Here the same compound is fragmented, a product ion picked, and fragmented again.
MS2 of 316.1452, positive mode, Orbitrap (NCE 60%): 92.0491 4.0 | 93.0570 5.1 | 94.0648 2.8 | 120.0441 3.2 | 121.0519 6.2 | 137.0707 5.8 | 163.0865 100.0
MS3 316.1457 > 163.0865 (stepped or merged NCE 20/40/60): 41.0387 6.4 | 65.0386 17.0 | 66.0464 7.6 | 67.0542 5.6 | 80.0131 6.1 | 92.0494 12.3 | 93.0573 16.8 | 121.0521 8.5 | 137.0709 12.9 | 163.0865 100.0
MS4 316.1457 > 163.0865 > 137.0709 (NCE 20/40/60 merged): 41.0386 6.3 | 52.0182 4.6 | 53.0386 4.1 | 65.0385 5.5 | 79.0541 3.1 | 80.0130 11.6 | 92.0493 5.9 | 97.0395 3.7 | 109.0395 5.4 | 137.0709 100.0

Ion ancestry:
C17H19FN3O2+ -(C8H8FNO)-> C9H11N2O+ -(C2H2)-> C7H9N2O+
Adduct	[M+H]+
Formula	C17H18FN3O2
Smiles	CC(C(=O)NCc1ccccc1F)n1nc(C2CC2)ccc1=O
